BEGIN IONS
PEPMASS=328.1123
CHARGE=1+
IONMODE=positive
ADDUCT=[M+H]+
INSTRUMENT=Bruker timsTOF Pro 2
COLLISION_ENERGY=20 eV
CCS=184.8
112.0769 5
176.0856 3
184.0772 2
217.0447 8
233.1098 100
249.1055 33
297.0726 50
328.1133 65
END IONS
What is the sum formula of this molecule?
C14H18FN3O3S
Write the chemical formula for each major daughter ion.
297.0726 C13H14FN2O3S+, 249.1055 C13H17N2OS+, 217.0447 C8H10FN2O2S+
Losses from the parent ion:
CH5N (methylamine) to 297.0726
Structure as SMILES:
CNS(=O)(=O)c1ccc(N2CCC3(CNC(=O)C3)C2)c(F)c1
